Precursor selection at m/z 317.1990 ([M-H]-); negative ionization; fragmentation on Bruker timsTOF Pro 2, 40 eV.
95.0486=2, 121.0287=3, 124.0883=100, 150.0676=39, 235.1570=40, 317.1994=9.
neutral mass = 318.2056
formula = C17H26N4O2
fragments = 235.1570 C12H19N4O-; 150.0676 C7H8N3O-; 124.0883 C6H10N3-
name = 1-(2-methylcyclopropanecarbonyl)-N-(5-propyl-1H-pyrazol-3-yl)piperidine-2-carboxamide
smiles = c1(NC(=O)C2CCCCN2C(=O)C2CC2C)cc(CCC)[nH]n1
